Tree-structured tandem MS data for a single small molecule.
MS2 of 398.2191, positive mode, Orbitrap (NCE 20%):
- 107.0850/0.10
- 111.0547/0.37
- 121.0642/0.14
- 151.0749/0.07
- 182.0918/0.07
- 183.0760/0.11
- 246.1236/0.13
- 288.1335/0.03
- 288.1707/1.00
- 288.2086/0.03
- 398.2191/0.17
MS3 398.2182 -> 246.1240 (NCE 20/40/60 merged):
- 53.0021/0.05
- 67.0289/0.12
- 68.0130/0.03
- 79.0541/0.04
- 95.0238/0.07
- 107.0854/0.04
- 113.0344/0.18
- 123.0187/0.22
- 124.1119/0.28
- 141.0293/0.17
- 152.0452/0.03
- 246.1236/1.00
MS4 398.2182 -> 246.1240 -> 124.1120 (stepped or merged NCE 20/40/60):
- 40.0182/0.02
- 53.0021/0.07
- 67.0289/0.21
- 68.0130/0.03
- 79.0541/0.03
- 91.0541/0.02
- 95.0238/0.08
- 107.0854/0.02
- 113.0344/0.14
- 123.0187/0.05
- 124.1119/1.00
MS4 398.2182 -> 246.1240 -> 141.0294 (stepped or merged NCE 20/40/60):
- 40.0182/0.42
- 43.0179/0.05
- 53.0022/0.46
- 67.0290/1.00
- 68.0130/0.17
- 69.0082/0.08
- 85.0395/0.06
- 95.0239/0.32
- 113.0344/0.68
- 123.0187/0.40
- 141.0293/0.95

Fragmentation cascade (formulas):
C21H28N5O3+ -(C8H12N2O)-> C13H16N3O2+ -(C5H2N2O2)-> C8H14N+
- which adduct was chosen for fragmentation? [M+H]+
- Which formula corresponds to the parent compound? C21H27N5O3
- Top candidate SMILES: Cc1cnc(OCC23CCCC2CN(C(=O)c2ccc(=O)n(C(C)C)n2)C3)nc1
